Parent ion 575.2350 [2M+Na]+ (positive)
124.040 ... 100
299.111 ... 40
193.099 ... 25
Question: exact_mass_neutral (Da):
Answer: 276.1222
Question: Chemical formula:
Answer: C13H16N4O3
Question: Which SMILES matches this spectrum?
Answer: C(=O)(c1ncoc1CC)N1CCCC1c1noc(C)n1
Question: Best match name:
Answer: 3-[1-(5-ethyl-1,3-oxazole-4-carbonyl)pyrrolidin-2-yl]-5-methyl-1,2,4-oxadiazole
Question: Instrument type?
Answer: Bruker timsTOF Pro 2
Question: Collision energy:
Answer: 60 eV
Question: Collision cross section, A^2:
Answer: 229.8
